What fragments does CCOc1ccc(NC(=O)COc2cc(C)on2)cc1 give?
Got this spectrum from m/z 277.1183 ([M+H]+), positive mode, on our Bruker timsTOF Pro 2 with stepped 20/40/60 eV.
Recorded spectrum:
150.056,100% = C8H8NO2+
122.061,85% = C7H8NO+
112.040,47% = C5H6NO2+
140.035,41% = C6H6NO3+
178.087,31% = C10H12NO2+
77.039,23% = C6H5+
108.046,22% = C6H6NO+
107.050,22% = C7H7O+
Ion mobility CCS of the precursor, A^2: 165.7
